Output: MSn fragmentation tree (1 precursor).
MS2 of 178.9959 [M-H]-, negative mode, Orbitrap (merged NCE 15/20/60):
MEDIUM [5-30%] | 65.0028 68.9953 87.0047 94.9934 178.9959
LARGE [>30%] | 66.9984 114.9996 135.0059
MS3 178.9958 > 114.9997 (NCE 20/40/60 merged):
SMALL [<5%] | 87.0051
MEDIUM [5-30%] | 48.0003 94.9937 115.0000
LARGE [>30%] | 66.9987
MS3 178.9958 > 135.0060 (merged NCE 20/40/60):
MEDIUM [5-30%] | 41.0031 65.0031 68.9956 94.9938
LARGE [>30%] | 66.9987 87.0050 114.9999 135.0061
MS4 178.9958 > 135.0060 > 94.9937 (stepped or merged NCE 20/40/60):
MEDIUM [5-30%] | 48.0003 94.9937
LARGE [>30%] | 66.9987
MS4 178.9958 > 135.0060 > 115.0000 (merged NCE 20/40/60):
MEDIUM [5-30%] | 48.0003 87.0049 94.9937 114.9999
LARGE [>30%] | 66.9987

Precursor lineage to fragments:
C6H2F3O3- -(CHFO2)-> C5HF2O-
C6H2F3O3- -(CO2)-> C5H2F3O- -(F2H2)-> C5FO-
C6H2F3O3- -(CO2)-> C5H2F3O- -(FH)-> C5HF2O-
Based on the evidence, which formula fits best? C6H3F3O3. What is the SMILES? FC(F)(F)c1ccc(C(=O)O)o1.
